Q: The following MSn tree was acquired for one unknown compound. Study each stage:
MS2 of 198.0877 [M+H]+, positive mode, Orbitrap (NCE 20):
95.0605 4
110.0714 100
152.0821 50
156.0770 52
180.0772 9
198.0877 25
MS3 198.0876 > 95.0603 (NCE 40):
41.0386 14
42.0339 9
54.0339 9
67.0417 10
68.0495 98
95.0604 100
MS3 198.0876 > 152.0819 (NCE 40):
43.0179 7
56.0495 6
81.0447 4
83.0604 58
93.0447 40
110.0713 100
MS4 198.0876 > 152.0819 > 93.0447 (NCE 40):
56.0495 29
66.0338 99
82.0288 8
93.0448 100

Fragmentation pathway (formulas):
C8H12N3O3+ -(C3H5NO3)-> C5H7N2+
C8H12N3O3+ -(CH2O2)-> C7H10N3O+ -(C2H5NO)-> C5H5N2+
{"formula": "C8H11N3O3", "np_class": "Amino acids and Peptides; Small peptides", "smiles": "CC(=O)NC(Cc1cnc[nH]1)C(=O)O", "name": "N-Acetyl-L-histidine", "reported_from": "Caenorhabditis elegans"}
